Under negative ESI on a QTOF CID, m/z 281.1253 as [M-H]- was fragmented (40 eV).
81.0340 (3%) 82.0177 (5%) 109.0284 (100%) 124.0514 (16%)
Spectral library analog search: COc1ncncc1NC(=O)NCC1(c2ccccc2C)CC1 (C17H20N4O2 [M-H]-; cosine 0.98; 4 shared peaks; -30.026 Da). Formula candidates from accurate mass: C12H18N4O4 (-0.8 ppm), C12H24ClFN2S (-2.5 ppm), C11H22O8 (+3.9 ppm), C13H19FN4S (+4.0 ppm); 20 CHNOPSFCl formulas within 10 ppm. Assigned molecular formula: C12H18N4O4. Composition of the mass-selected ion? C12H17N4O4-. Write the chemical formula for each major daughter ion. 124.0514 C5H6N3O-; 109.0284 C6H5O2-; 82.0177 C3H2N2O-. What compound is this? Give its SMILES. COc1cncnc1NC(=O)NCC1(O)CCOCC1.
